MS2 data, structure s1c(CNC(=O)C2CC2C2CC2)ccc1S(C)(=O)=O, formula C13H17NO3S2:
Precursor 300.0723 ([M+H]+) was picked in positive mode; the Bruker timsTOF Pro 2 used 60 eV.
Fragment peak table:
113.0059	100
85.0111	41	C4H5S+
79.0543	9	C6H7+
94.9959	5	C5H3S+
111.9980	5
84.0027	4	C4H4S+
84.9750	3
81.0699	2	C6H9+
112.0217	2	C5H6NS+
